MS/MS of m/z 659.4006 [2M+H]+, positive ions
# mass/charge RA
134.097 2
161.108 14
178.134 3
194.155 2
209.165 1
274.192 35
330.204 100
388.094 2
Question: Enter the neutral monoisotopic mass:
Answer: 329.1964
Question: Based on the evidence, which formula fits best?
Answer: C16H23N7O
Question: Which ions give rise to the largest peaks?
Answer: 330.204 C16H24N7O+; 161.108 C10H13N2+
Question: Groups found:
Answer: amide, pyrrolidine
Question: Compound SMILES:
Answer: CC1CC(CNC(=O)CC2CCC2)CN1c1ccc2nnnn2n1
Question: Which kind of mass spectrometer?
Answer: Bruker timsTOF Pro 2
Question: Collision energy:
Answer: 40 eV
Question: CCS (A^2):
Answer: 250.3
